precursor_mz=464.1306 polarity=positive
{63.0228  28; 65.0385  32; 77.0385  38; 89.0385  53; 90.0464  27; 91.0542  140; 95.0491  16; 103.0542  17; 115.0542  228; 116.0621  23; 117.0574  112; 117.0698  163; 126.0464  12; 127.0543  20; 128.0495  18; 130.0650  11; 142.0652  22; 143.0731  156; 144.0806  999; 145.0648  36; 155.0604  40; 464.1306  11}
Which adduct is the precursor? [M+H]+. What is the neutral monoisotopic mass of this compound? 463.1236. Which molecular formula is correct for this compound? C21H25N3O5S2. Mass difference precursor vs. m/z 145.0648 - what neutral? C11H17N3O4S2. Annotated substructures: methoxy; aniline nitrogen; sulfonamide; benzene ring; indole. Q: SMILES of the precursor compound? COc1ccc(N2CCCCS2(=O)=O)cc1S(=O)(=O)NCCc1c[nH]c2ccccc12. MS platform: Orbitrap ID-X, MSn scans merged into one pseudo-MS2. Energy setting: NCE 20/30/40/60 merged.
